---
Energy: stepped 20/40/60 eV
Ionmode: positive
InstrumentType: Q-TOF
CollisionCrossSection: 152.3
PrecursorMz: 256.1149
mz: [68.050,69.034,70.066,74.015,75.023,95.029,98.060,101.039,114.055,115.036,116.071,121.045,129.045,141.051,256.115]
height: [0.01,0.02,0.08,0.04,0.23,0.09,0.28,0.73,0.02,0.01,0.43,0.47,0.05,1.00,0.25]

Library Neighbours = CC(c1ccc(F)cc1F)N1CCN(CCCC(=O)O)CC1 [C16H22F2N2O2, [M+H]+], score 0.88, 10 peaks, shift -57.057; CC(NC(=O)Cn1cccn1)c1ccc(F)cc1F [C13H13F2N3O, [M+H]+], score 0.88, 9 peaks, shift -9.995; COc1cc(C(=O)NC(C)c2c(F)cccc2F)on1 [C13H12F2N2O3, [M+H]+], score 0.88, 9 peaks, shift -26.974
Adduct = [M+H]+
Formula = C13H15F2NO2
Smiles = CC(c1cc(F)ccc1F)N1CCC(C(=O)O)C1
